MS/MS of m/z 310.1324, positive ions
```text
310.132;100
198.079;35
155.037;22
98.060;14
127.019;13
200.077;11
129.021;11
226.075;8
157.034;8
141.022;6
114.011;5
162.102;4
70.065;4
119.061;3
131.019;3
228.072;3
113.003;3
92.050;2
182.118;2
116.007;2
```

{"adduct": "[M+H]+", "neutral_mass": "309.1244", "formula": "C15H20ClN3O2", "smiles": "O=C(N1CCN(c2ccncc2Cl)CC1)C1(O)CCCC1", "instrument": "Bruker timsTOF Pro 2", "collision_energy": "stepped 20/40/60 eV", "ccs": "174.4"}
